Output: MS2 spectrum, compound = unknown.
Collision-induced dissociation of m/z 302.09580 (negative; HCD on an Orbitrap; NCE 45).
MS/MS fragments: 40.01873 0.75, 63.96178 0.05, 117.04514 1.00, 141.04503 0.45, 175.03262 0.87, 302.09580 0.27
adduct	[M-H]-
formula	C15H17N3O2S
smiles	c1ccccc1Nc1nc(C(=O)NCC2CCCO2)cs1
